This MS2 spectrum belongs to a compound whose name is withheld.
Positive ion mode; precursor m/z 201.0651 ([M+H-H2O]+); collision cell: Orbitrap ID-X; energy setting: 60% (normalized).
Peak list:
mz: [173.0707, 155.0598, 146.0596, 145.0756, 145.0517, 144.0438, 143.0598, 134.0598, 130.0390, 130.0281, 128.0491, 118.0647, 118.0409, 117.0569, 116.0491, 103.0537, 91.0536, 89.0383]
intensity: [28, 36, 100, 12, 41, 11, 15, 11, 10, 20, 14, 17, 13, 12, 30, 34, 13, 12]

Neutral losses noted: CO (carbon monoxide) to 173.0707; CH2O2 (formic acid (or H2O + CO)) to 155.0598. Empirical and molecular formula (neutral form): C11H10N2O3. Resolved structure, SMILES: Cc1nn(CC(=O)O)c(=O)c2ccccc12.
